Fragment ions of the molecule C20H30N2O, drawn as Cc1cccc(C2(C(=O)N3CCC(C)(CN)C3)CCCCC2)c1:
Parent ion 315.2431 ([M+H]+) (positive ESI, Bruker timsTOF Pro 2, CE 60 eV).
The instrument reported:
ABUNDANT (over 30%): 105.0702 [C8H9+]
LESS ABUNDANT (5 to 30%): 77.0392 [C6H5+],79.0549 [C6H7+],103.0548 [C8H7+]
LOW ABUNDANCE (up to 5%): 131.0864 [C10H11+]
Collision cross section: 178.1
